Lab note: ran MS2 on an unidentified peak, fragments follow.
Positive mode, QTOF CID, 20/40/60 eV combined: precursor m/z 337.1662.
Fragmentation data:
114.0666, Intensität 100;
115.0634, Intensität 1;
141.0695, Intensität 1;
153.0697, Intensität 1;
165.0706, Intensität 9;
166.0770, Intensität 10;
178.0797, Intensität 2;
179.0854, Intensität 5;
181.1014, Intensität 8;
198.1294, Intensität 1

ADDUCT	[M+H]+
NEUTRAL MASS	336.1586
PRECURSOR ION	C19H21N4O2+
FORMULA	C19H20N4O2
GROUPS	urea; benzene ring
SMILES	Cc1nc(CNC(=O)NCCc2cccc(-c3ccccc3)c2)no1
